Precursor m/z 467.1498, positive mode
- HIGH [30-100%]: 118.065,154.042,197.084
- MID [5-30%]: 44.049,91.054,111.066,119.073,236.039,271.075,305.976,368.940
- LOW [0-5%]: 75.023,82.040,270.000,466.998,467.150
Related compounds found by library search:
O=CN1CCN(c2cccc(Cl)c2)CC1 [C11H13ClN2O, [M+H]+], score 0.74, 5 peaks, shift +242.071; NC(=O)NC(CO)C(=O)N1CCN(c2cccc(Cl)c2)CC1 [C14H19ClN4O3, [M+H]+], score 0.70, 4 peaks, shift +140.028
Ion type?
[M+H]+
Formula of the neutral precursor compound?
C21H27ClN4O4S
Precursor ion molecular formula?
C21H28ClN4O4S+
Structure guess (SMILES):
Cc1[nH]c(C(=O)N2CCN(c3cccc(Cl)c3)CC2)c(C)c1S(=O)(=O)N1CCOCC1
Name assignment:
4-({5-[4-(3-CHLOROPHENYL)PIPERAZINE-1-CARBONYL]-2,4-DIMETHYL-1H-PYRROL-3-YL}SULFONYL)MORPHOLINE
Instrument:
Orbitrap ID-X, MSn scans merged into one pseudo-MS2
Collision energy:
stepped or merged NCE 15/20/40/60
